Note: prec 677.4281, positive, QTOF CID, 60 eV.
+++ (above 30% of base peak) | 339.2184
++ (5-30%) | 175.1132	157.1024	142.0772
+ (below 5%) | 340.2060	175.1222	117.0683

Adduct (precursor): [2M+H]+
Top-ranked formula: C20H26N4O
In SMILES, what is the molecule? CCC(C)(C)c1ccccc1C(=O)N1CCn2c(nnc2C2CC2)C1
